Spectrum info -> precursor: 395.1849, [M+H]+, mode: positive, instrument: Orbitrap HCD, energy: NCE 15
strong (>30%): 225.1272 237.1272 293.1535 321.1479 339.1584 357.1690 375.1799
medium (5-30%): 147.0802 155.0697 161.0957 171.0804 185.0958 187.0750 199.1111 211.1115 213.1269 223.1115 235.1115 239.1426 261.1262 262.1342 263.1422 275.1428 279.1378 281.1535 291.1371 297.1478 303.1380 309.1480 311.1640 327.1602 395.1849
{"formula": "C21H27FO6", "precursor_ion": "C21H28FO6+", "fragments": "375.1799 C21H27O6+; 357.1690 C21H25O5+; 339.1584 C21H23O4+; 321.1479 C21H21O3+; 225.1272 C16H17O+", "rdbe": "8", "class": "Hydroxysteroids", "name": "triamcinolone", "smiles": "OC1CC2C3CCC4=CC(=O)C=CC4(C)C3(F)C(O)CC2(C)C1(O)C(=O)CO"}
